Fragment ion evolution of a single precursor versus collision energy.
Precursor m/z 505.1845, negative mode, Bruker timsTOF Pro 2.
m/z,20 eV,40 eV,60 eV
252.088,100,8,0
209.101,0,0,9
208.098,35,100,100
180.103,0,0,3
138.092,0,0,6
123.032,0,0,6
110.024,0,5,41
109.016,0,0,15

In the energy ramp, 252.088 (C12H14NO5-) starts as the base peak and 208.098 (C11H14NO3-) ends as it.
Which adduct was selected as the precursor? [2M-H]-
For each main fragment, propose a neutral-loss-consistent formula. 252.088 C12H14NO5-, 208.098 C11H14NO3-, 110.024 C5H4NO2-
Candidate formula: C12H15NO5
Structural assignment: O1CCCC(CNC(=O)c2ccc(C(=O)O)o2)C1
Common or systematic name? 5-{[(oxan-3-yl)methyl]carbamoyl}furan-2-carboxylic acid
